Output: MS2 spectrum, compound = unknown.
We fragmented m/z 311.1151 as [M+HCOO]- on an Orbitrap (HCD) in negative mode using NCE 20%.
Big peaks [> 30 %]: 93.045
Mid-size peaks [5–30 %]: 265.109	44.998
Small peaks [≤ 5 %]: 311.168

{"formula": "C15H14N4O", "smiles": "Cn1ccc2cc(NC(=O)Nc3cccnc3)ccc21"}
